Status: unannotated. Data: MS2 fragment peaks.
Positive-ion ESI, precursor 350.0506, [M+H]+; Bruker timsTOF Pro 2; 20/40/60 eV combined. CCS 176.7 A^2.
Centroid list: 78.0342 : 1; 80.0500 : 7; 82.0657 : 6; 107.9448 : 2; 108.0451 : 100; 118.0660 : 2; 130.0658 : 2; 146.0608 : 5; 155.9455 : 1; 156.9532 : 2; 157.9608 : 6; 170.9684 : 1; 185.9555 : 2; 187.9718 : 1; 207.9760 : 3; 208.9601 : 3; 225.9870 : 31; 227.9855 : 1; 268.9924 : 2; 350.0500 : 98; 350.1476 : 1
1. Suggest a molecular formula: C15H16BrN3O2
2. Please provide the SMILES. c1cc(C(=O)NC2CCOC2c2cncc(Br)c2)n(C)c1
